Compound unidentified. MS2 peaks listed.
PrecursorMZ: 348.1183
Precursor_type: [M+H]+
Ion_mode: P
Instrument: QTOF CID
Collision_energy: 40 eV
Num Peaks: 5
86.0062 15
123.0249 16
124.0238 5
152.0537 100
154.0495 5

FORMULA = C17H18FN3O2S
RDBE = 10
SMILES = C1CCCC1(NC(=O)CNC(=O)c1cccc(F)c1)c1nccs1
